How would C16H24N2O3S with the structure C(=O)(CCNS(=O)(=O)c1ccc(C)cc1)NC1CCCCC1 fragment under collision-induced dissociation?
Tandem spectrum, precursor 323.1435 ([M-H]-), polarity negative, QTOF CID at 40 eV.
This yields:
170.0283;100
140.1082;91
106.0662;27
155.0169;15
323.1428;6
122.0976;5
122.1014;4
79.9806;2
